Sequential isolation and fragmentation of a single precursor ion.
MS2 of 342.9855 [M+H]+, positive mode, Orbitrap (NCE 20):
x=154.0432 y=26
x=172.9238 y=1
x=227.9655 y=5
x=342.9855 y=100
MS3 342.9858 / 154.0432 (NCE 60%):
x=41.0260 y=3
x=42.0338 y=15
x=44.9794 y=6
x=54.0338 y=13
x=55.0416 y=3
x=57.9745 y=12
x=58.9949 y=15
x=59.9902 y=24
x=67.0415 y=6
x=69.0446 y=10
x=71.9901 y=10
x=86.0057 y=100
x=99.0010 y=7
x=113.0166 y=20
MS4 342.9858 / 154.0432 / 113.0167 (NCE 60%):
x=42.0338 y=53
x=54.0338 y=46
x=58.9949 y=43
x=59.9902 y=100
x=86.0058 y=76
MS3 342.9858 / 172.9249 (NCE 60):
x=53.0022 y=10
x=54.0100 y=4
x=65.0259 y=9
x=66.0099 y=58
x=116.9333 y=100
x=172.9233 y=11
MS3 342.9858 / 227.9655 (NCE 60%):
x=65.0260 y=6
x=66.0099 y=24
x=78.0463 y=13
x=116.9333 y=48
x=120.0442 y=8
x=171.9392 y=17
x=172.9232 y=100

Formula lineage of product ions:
C11H12BrN4O2S+, minus C5H4BrNO2 gives C6H8N3S+, minus C2H3N gives C4H5N2S+
C11H12BrN4O2S+, minus C3H5N3S gives C8H7BrNO2+
1. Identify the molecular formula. C11H11BrN4O2S
2. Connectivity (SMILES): Cc1nnc(N2CC(NC(=O)c3ccc(Br)o3)C2)s1
